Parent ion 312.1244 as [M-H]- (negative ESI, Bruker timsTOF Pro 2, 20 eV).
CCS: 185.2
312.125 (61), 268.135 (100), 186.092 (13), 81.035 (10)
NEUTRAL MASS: 313.1314
FORMULA: C18H19NO4
FRAGMENTS: 268.135 C17H18NO2-; 186.092 C12H12NO-; 81.035 C5H5O-
GROUPS: carboxylic acid; amide; benzene ring; piperidine; furan
SMILES: Cc1ccc(C(=O)N2CCC(c3ccccc3C(=O)O)CC2)o1
